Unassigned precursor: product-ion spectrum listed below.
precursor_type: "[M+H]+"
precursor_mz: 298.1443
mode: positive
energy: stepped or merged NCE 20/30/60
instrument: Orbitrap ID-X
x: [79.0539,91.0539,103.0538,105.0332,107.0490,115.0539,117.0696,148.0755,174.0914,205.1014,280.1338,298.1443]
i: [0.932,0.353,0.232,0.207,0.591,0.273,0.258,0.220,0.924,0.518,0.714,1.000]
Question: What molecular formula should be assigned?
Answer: C18H19NO3
Question: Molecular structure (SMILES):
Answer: C1(c2ccccc2)C(O)C(=O)N(C)C1C(O)c1ccccc1
Question: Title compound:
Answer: L-Clausenamide
